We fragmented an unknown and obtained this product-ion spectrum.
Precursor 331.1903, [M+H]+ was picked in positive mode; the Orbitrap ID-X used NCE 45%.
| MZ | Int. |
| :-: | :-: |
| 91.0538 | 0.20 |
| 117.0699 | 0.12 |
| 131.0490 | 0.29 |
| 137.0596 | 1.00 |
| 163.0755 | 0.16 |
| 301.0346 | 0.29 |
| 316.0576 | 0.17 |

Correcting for [M+H]+, the parent compound comes out at 331.1903 - 1.0073 = 330.1830 Da.
With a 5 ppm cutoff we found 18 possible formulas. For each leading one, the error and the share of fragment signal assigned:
C20H26O4 -0.3 ppm, 70%
C13H26N6O2S -2.3 ppm, 57%
C14H27N4O3P +2.9 ppm, 57%
C13H23FN6O3 +4.4 ppm, 66%
Record: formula C20H26O4; mass accuracy -0.3 ppm; RDBE 8; chosen by fragment support.
Annotated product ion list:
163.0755 C10H11O2+, loss of C10H16O2
137.0596 C8H9O2+, loss of C12H18O2
131.0490 C9H7O+, loss of C11H20O3
117.0699 C9H9+, loss of C11H18O4
91.0538 C7H7+, loss of C13H20O4; benzyl/tropylium
What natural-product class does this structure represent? Shikimates and Phenylpropanoids; Diarylheptanoids
What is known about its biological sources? Alpinia officinarum
The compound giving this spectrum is 1-(4-hydroxy-3-methoxyphenyl)-7-phenylheptane-3,5-diol, C20H26O4, SMILES COc1cc(CCC(O)CC(O)CCc2ccccc2)ccc1O.
